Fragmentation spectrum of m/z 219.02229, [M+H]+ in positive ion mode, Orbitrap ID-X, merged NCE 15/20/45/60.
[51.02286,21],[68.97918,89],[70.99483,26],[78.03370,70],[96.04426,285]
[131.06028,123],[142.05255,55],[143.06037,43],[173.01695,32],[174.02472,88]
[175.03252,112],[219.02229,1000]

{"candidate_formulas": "C10H6N2O2S (+0.1 ppm), C5H9F2O5P (-2.5 ppm), C5H7ClN6S (+4.0 ppm), C5H9F3N2S2 (-4.2 ppm); 10 CHNOPSFCl formulas within 5 ppm", "formula": "C10H6N2O2S", "fragments": "175.03252 C9H7N2S+; 174.02472 C9H6N2S+; 173.01695 C9H5N2S+", "groups": "carboxylic acid; pyridine; thiophene; imidazole", "smiles": "O=C(O)c1cc2c(nc3ccccn32)s1"}
